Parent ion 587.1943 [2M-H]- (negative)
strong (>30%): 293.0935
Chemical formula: C17H14N2O3. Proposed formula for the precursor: C34H27N4O6-. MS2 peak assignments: 293.0935 C17H13N2O3-. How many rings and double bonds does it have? 12. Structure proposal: O=C(O)c1cccc(CNC(=O)c2ccc3[nH]ccc3c2)c1. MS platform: Bruker timsTOF Pro 2. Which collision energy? 20 eV. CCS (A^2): 233.1.
